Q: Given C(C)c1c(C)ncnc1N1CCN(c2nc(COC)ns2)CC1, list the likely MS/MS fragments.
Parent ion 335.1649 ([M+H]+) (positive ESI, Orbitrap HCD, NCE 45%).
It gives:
strong (>30%): 150.103 162.103 164.118 303.139
medium (5-30%): 98.006 125.017 127.032 134.071 137.095 142.043 148.087 163.110 188.118 198.070 203.129 335.165
